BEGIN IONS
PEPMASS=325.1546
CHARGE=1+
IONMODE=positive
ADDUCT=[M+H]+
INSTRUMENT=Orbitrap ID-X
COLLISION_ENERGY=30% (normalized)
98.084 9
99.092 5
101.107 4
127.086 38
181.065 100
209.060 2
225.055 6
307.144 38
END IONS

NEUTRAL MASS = 324.1474
FORMULA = C19H20N2O3
RDBE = 11
GROUPS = carboxylic acid, amide, tertiary amine, benzene ring, piperazine
SMILES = CN1CCN(C(=O)c2ccccc2-c2ccccc2C(=O)O)CC1
